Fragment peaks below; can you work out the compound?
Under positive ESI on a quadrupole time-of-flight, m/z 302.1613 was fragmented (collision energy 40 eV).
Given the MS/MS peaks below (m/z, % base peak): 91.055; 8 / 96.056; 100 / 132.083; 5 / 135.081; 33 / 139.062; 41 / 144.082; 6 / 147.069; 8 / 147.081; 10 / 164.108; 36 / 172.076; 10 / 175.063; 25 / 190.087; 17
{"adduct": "[M+H]+", "neutral_mass": "301.1539", "precursor_ion": "C15H20N5O2+", "formula": "C15H19N5O2", "smiles": "n1cnc(CNC(=O)N2CCc3c(cccc3OC)C2)n1C"}
